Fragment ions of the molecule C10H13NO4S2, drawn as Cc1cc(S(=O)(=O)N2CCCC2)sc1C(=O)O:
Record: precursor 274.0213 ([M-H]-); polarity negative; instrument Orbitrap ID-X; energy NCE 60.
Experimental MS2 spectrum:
63.962 (46, O2S-), 64.970 (18, HO2S-), 70.996 (100), 80.980 (11, C4HS-), 97.011 (8, C5H5S-), 111.998 (2, C5H4OS-), 134.028 (10, C4H8NO2S-)
